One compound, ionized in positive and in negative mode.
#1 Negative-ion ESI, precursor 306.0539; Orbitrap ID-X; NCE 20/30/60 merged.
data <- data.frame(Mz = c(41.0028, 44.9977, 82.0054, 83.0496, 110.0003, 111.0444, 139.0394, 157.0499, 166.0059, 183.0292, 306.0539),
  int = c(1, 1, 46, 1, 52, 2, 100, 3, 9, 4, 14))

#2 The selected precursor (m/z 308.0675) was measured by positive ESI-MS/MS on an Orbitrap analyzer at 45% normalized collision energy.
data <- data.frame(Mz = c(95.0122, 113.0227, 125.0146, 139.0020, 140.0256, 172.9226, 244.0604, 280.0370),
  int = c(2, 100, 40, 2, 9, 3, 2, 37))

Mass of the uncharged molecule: 307.0612 from 306.0539 as [M-H]-, 307.0602 from 308.0675 as [M+H]+.
- What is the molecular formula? C15H14ClNO4
- Formula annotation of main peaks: from the [M+H]+ precursor, 280.0370 C13H11ClNO4+, 140.0256 C7H7ClN+, 125.0146 C7H6Cl+, 113.0227 C5H5O3+
- Which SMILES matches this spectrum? CCOc1coc(C(=O)NCc2ccccc2Cl)cc1=O
